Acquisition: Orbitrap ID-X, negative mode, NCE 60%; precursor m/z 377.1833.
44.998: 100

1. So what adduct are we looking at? [M+HCOO]-
2. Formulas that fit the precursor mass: C17H24N4O3 (+0.8 ppm), C13H28F3N2O2P (+3.2 ppm), C15H29N2O4P (-4.2 ppm); 15 CHNOPSFCl formulas within 5 ppm
3. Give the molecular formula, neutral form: C17H24N4O3
4. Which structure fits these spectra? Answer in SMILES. CC(=O)NCC1CCn2ncc(C(=O)N3CCOCC34CC4)c2C1
